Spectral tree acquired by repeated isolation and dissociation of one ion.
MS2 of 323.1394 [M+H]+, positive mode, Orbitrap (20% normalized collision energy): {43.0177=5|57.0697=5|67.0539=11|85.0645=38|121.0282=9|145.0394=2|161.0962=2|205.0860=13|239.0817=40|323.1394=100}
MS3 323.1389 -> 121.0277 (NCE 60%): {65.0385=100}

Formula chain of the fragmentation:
C19H19N2O3+ -(C12H14N2O)-> C7H5O2+
Q: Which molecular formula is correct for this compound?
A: C19H18N2O3
Q: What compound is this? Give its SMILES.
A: c1(C(=O)Nc2ccccc2C#N)ccc(OCC2CCCO2)cc1
